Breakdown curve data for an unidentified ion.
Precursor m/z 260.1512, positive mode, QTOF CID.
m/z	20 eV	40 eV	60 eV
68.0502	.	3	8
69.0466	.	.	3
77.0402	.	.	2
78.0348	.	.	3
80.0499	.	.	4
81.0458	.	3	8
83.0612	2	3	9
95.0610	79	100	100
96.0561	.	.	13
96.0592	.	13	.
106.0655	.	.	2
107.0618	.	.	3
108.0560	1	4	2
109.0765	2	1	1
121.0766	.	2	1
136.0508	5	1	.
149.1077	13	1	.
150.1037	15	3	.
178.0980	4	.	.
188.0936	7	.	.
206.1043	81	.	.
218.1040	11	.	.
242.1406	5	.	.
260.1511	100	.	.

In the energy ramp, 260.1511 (C13H18N5O+) starts as the base peak and 95.0610 (C5H7N2+) ends as it.
Q: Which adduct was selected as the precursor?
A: [M+H]+
Q: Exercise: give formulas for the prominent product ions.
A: 218.1040 C10H12N5O+, 206.1043 C9H12N5O+, 150.1037 C8H12N3+, 96.0561 C4H6N3+, 95.0610 C5H7N2+
Q: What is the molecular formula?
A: C13H17N5O
Q: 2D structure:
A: Cc1cnn(CC(=O)Nc2cnn(CC3CC3)c2)c1
